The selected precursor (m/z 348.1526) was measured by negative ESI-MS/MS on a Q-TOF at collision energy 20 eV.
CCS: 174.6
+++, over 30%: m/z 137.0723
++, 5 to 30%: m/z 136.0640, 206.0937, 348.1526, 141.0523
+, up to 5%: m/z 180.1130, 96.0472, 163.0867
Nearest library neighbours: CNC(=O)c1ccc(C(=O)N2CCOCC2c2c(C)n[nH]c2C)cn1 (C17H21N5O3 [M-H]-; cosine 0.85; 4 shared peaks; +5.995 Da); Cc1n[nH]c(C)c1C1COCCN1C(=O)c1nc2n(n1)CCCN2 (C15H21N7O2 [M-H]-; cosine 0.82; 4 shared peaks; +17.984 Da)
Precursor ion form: [M-H]-
Formulas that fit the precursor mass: C18H21F2N3O2 (-0.9 ppm), C13H27N5O2S2 (-2.1 ppm), C11H26F3N5S2 (+4.9 ppm), C12H23F4N3O4 (-7.4 ppm); 51 CHNOPSFCl formulas within 10 ppm
Write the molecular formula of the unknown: C18H21F2N3O2
Main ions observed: 206.0937 C10H12N3O2-, 137.0723 C7H9N2O-, 136.0640 C7H8N2O-
Q: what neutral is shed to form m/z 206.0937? C8H8F2
Which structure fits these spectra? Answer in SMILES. Cc1n[nH]c(C)c1C1COCCN1C(=O)Cc1cccc(C(F)F)c1
